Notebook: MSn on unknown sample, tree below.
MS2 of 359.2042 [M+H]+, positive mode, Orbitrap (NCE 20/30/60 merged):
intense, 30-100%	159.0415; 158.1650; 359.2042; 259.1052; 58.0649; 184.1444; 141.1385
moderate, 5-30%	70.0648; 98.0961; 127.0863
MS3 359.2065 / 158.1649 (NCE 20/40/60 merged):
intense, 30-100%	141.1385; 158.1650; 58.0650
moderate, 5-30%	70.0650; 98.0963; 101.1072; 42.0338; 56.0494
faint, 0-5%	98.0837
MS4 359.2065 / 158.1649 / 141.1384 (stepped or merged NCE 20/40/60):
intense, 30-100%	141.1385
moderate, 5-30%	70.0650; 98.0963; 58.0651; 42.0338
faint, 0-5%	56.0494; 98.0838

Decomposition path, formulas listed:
C17H26F3N4O+, minus C9H6F3NO gives C8H20N3+, minus H3N gives C8H17N2+
Anyone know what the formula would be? C17H25F3N4O
What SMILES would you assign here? FC(F)(F)c1cccc(CNC(=O)NC(C)CN2CCN(C)CC2)c1
